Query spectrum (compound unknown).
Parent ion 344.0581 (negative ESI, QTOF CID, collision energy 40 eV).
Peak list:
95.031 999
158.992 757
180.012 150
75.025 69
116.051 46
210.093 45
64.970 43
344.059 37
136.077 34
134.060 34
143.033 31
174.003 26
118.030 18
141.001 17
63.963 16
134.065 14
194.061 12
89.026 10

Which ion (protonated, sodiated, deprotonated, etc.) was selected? [M-H]-
Monoisotopic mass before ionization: 345.0646
What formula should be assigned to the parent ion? C15H13F3NO3S-
For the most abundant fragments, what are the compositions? 180.012 C8H6NO2S-; 158.992 C6H4FO2S-; 116.051 C8H6N-; 95.031 C6H4F-; 64.970 HO2S-
State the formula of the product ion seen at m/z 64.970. HO2S-
Which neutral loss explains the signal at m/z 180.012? C7H7F3O
What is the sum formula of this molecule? C15H14F3NO3S
Q: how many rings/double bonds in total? 8
Key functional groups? sulfonamide; benzene ring; aryl fluoride
Q: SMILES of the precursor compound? CC(NS(=O)(=O)c1ccccc1F)c1cccc(OC(F)F)c1
